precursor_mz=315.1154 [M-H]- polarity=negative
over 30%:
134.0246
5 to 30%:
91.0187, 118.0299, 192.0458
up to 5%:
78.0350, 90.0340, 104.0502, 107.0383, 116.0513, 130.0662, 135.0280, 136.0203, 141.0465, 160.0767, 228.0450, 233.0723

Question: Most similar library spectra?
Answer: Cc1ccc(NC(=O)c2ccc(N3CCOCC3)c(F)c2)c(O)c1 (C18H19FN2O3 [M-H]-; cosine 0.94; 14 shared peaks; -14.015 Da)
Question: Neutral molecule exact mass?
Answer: 316.1223
Question: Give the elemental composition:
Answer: C17H17FN2O3
Question: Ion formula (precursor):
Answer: C17H16FN2O3-
Question: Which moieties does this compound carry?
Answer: amide, phenol, aniline nitrogen, benzene ring, morpholine, aryl fluoride
Question: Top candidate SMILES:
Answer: c1ccc(O)c(NC(=O)c2ccc(N3CCOCC3)c(F)c2)c1
Question: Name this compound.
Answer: 3-fluoro-N-(2-hydroxyphenyl)-4-(morpholin-4-yl)benzamide
Question: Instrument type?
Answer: Bruker timsTOF Pro 2
Question: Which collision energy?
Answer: 60 eV
Question: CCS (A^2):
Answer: 178.1
